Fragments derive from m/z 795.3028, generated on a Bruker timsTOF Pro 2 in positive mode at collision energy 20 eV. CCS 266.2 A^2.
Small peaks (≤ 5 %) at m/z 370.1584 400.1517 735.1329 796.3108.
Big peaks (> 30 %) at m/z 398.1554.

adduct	[2M+H]+
neutral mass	397.1472
formula	C18H24FN3O4S
rdbe	8
